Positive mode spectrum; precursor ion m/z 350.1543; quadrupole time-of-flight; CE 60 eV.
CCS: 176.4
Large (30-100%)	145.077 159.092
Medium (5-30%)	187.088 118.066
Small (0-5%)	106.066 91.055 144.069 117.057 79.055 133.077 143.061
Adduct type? [M+H]+
Best-fit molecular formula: C17H23N3O3S
What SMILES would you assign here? Cc1cccc2[nH]c(CCC(=O)N(CCS(C)(=O)=O)C3CC3)nc12
